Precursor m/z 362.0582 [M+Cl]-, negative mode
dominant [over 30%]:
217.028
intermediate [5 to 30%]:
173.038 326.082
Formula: C13H17N3O5S
Precursor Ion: C13H17ClN3O5S-
Neutral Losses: ClH (hydrogen chloride) to 326.082
Smiles: CCN1C=C(C(=O)OCc2c(C)noc2C)C(C)=NS1(=O)=O
Name: (3,5-DIMETHYL-4-ISOXAZOLYL)METHYL 2-ETHYL-5-METHYL-2H-1,2,6-THIADIAZINE-4-CARBOXYLATE 1,1-DIOXIDE
Instrument: Orbitrap ID-X
Collision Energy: 15% (normalized)
